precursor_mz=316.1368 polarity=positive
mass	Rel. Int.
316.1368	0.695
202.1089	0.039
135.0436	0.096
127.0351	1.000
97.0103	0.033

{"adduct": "[M+H]+", "neutral_mass": "315.1296", "candidate_formulas": "C16H15F2N5 (-0.1 ppm), C12H20F3NO5 (+0.5 ppm), C10H17N7O5 (+1.3 ppm), C11H21N7S2 (-1.5 ppm), C10H25N3O4S2 (+2.8 ppm); 18 CHNOPSFCl formulas within 5 ppm", "formula": "C16H15F2N5", "rdbe": "11", "smiles": "Cc1cc(C)n(-c2ccnc(NCc3ccc(F)cc3F)n2)n1", "instrument": "Orbitrap ID-X", "collision_energy": "merged NCE 20/45/60"}
